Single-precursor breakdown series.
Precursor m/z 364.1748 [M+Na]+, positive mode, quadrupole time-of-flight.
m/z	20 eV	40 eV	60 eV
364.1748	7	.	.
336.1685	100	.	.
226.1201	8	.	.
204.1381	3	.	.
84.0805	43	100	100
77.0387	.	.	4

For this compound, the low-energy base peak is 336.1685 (C18H23N3NaO2+) and the high-energy base peak is 84.0805 (C5H10N+).
Chemical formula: C18H23N5O2. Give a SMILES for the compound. C#CCCC1(CCC(=O)N2CCCCC2c2noc(C3CC3)n2)N=N1.
